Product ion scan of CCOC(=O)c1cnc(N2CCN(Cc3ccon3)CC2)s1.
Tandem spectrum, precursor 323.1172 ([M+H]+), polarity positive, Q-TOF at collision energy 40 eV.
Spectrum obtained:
MZ                    Relative intensity    assignment
-----------------------------------------------------------------
80.050                0.111                 C5H6N+
82.065                0.319                 C5H8N+
145.007               0.086
171.023               1.000                 C6H7N2O2S+
173.030               0.144
197.038               0.278                 C8H9N2O2S+
199.054               0.270                 C8H11N2O2S+
226.065               0.101                 C9H12N3O2S+
CCS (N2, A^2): 177.4
